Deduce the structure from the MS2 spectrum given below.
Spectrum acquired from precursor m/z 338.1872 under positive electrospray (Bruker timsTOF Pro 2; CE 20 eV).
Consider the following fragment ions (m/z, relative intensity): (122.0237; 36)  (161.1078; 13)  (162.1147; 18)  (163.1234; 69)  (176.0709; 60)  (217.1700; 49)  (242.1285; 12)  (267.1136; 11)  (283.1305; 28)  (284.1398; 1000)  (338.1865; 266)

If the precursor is [M+H]+, then M = 338.1872 - 1.0073 = 337.1799 Da.
Within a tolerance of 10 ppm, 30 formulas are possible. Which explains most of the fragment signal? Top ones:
C12H25ClFN7O +1.8 ppm, 92%
C11H25FN7O2P +2.3 ppm, 94%
C20H23N3O2 +2.7 ppm, 100%
C15H24ClN7 +5.2 ppm, 92%
C20H23N3O2 explains the most fragment signal, so it is taken as the formula (+2.7 ppm, 11 rings plus double bonds).
Identify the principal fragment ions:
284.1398 C16H18N3O2+, loss of C4H6
176.0709 C10H10NO2+, loss of C10H14N2
163.1234 C10H15N2+, loss of C10H9NO2
122.0237 C6H4NO2+, loss of C14H20N2
Cleaved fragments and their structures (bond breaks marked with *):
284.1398 *Oc1ccc(C(=O)N2CCN(CC)c3ccccc32)cn1
176.0709 *C(=O)c1ccc(OCC2CC2)nc1
163.1234 *N1CCN(CC)c2ccccc21
122.0237 *Oc1ccc(C(*)=O)cn1
Formula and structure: C20H23N3O2; C(=O)(c1ccc(OCC2CC2)nc1)N1CCN(CC)c2ccccc21
